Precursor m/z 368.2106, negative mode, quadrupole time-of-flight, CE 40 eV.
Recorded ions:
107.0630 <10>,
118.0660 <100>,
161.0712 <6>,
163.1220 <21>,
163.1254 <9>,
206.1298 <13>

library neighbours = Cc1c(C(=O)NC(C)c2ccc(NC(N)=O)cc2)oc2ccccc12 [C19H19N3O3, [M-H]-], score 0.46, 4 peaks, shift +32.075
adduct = [M-H]-
candidate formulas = C20H27N5O2 (+3.8 ppm), C12H31N7O4S (+5.6 ppm), C13H32FN7S2 (+9.2 ppm), C14H32ClN5O4 (+9.7 ppm); 33 CHNOPSFCl formulas within 10 ppm
formula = C20H27N5O2
fragments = 206.1298 C11H16N3O-; 163.1254 C10H15N2-; 118.0660 C8H8N-; 107.0630 C6H7N2-
smiles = CC(NC(=O)c1cc(C2CC2)nn1C(C)(C)C)c1ccc(NC(N)=O)cc1
